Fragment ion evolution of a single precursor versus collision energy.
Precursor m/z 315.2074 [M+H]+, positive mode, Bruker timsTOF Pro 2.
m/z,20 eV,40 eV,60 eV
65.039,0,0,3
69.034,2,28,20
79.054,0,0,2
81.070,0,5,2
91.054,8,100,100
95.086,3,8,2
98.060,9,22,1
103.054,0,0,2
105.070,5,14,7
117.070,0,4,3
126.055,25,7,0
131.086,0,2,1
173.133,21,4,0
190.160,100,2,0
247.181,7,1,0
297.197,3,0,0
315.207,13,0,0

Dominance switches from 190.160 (C13H20N+) to 91.054 (C7H7+) across the collision energy range.
Q: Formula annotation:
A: C19H26N2O2
Q: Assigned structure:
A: O=C(CNC(=O)C1CC1)NC1CCCCC1Cc1ccccc1
